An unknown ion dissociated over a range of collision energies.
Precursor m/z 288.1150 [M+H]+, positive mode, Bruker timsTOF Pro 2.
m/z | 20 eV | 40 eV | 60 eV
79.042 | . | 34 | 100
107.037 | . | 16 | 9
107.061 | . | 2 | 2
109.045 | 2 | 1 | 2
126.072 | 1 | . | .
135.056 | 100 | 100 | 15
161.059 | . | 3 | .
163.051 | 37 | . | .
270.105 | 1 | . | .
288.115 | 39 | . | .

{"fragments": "163.051 C8H7N2O2+, 107.037 C6H5NO+, 79.042 C5H5N+", "formula": "C15H14FN3O2", "smiles": "C(=O)(NCC(=O)NCc1cccc(F)c1)c1ccncc1", "name": "N-[(3-fluorophenyl)methyl]-2-[(pyridin-4-yl)formamido]acetamide"}
